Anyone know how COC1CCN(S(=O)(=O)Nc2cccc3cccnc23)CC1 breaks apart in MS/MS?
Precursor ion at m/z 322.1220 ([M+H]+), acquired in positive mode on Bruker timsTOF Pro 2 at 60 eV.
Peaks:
[84.081,14] (C5H10N+) / [89.039,12] / [116.050,100] / [116.108,2] (C6H14NO+) / [142.053,13] / [143.061,66] (C9H7N2+)
